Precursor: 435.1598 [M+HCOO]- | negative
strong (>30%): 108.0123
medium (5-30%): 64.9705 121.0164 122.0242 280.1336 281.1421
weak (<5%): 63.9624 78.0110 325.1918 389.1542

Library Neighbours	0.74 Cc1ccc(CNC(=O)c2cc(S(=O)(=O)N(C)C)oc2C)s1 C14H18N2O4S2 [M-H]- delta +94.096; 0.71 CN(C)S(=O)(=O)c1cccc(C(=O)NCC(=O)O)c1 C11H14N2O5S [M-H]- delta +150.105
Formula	C20H26N2O4S
Fragments	280.1336 C18H18NO2-, 122.0242 C6H4NO2-, 108.0123 C2H6NO2S-, 64.9705 HO2S-
Smiles	Cc1cccc(C2(NC(=O)c3cc(S(=O)(=O)N(C)C)oc3C)CCCC2)c1
Instrument	Bruker timsTOF Pro 2
Collision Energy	40 eV
Ccs	204.1
